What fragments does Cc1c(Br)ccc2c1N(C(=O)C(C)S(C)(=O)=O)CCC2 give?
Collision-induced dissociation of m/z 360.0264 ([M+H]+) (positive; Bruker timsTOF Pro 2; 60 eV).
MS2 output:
strong (>30%): 144.081 [C10H10N+] 173.085 [C11H11NO+] 197.992 [C8H9BrN+] 224.008 [C10H11BrN+]
medium (5-30%): 78.986 [CH3O2S+] 130.065 131.074 132.081 146.098 [C10H12N+] 147.104 158.098 [C11H12N+] 172.075 [C11H10NO+] 186.092 187.099 225.015 252.003 [C11H11BrNO+]
CCS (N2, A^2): 167.5
